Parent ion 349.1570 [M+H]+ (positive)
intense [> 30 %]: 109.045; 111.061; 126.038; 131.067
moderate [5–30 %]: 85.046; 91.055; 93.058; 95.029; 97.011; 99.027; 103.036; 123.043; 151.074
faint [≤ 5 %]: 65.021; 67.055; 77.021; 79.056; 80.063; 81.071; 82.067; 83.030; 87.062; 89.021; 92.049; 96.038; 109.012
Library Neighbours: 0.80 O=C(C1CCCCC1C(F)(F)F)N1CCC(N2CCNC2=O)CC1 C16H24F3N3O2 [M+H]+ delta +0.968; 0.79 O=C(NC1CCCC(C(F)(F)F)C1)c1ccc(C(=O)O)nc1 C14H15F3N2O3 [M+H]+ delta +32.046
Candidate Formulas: C12H25N6O2PS (0.0 ppm), C16H23F3N2OS (+4.0 ppm), C16H29O4PS (-7.7 ppm); 67 CHNOPSFCl formulas within 10 ppm
Formula: C16H23F3N2OS
Precursor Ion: C16H24F3N2OS+
Groups: amide; tertiary amine; thiophene; trifluoromethyl
Smiles: CN(C)C(CNC(=O)C1CCCC(C(F)(F)F)C1)c1ccsc1
Instrument: Bruker timsTOF Pro 2
Collision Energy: 60 eV
Ccs: 182.1
